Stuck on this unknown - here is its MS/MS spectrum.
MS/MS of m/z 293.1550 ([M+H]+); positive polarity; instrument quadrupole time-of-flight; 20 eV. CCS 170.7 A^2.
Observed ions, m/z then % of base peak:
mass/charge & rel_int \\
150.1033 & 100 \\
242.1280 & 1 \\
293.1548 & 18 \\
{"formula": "C13H20N6S", "smiles": "CC(C)c1nsc(NCCc2nnc3n2CCCC3)n1"}
